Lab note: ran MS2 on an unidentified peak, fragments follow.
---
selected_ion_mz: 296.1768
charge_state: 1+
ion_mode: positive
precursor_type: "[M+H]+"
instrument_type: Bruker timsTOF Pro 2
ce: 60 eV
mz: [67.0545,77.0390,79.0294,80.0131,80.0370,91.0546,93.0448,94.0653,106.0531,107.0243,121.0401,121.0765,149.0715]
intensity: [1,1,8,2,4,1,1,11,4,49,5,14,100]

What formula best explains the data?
C18H21N3O
State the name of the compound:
3-benzyl-1-{5H,6H,7H,8H-imidazo[1,2-a]pyridine-2-carbonyl}azetidine
What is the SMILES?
O=C(c1cn2c(n1)CCCC2)N1CC(Cc2ccccc2)C1
